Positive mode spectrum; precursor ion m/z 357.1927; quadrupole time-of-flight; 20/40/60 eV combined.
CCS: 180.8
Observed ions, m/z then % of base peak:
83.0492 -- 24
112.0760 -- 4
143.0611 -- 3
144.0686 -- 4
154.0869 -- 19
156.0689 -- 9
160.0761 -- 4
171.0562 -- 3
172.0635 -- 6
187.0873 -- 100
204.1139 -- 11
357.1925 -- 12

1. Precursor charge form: [M+H]+
2. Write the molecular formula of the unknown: C19H24N4O3
3. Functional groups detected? amide, methoxy, benzene ring, pyrazole
4. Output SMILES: COc1ccc(-n2ccc(CNC(=O)CCNC(=O)C3CC3C)n2)cc1
5. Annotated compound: N-{[1-(4-methoxyphenyl)-1H-pyrazol-3-yl]methyl}-3-[(2-methylcyclopropyl)formamido]propanamide
